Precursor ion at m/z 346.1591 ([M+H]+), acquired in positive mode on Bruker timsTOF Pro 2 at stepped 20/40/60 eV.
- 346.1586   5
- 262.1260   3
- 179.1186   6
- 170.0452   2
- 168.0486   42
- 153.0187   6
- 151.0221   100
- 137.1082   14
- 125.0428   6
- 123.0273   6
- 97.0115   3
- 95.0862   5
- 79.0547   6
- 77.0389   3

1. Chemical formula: C18H23N3O2S
2. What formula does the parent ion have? C18H24N3O2S+
3. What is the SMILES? Cc1nc(C2(NC(=O)c3cc4c(s3)CCC4)CCCCCC2)no1
4. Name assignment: N-[1-(5-methyl-1,2,4-oxadiazol-3-yl)cycloheptyl]-4H,5H,6H-cyclopenta[b]thiophene-2-carboxamide
